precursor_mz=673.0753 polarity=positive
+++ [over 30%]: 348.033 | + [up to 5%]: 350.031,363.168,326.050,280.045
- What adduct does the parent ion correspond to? [2M+Na]+
- What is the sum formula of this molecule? C14H15NO4S2
- What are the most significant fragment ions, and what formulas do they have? 348.033 C14H15NNaO4S2+
- MS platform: Bruker timsTOF Pro 2
- Energy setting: 40 eV
- CCS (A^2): 247.3
